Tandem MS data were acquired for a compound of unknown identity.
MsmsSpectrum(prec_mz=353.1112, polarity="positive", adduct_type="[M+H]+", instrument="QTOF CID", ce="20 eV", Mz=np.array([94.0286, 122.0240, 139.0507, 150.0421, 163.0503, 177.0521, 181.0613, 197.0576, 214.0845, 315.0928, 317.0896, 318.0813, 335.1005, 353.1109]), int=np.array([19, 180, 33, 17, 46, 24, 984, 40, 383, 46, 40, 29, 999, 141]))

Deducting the [M+H]+ adduct from the precursor gives 353.1112 - 1.0073 = 352.1039 Da.
Entry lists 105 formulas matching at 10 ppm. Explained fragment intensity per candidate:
C12H21N2O8P +1.1 ppm, 97%
C17H15F3N2O3 +1.3 ppm, 97%
C12H13FN8O4 -1.3 ppm, 97%
C15H12N8O3 +2.0 ppm, 98%
C14H16F4N2O4 -2.0 ppm, 97%
Fragment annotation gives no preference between C17H15F3N2O3 and C15H12N8O3; C17H15F3N2O3 is the formula (+1.3 ppm, RDBE 10).
So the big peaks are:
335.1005 C17H14F3N2O2+, loss of water (H2O)
317.0896 C17H12F3N2O+, loss of two waters (H4O2)
315.0928 C17H13F2N2O2+, loss of FH3O
214.0845 C11H11F3N+, loss of C6H5NO3
197.0576 C11H8F3+, loss of C6H8N2O3
181.0613 C8H9N2O3+, loss of C9H7F3
163.0503 C8H7N2O2+, loss of C9H9F3O
139.0507 C6H7N2O2+, loss of C11H9F3O
122.0240 C6H4NO2+, loss of C11H12F3NO
Everything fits O=C(c1ncccc1O)N1CC(O)CC1c1ccc(C(F)(F)F)cc1, a C17H15F3N2O3 molecule.
Note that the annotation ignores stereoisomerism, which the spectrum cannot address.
